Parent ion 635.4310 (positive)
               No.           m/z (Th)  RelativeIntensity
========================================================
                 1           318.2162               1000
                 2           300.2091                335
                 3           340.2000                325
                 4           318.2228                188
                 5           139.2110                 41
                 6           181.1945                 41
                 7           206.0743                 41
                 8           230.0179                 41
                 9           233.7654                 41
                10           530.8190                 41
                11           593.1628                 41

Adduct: [2M+H]+
Neutral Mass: 317.2103
Formula: C18H27N3O2
Fragments: 318.2162 C18H28N3O2+, 300.2091 C18H26N3O+
Smiles: N(CC)c1cc(C(=O)N2CCCC2C2CCCCC2O)ccn1
Instrument: Bruker timsTOF Pro 2
Collision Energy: 20 eV
Ccs: 259.6
